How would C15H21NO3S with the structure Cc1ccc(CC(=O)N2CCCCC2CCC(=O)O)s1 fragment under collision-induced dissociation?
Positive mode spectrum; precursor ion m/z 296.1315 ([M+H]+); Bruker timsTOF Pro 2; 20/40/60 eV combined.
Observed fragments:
77.039, 26 C6H5+ / 111.027, 393 C6H7S+ / 122.097, 20 C8H12N+ / 138.092, 21 C8H12NO+ / 140.108, 999 C8H14NO+ / 158.119, 152 C8H16NO2+ / 296.132, 137 C15H22NO3S+
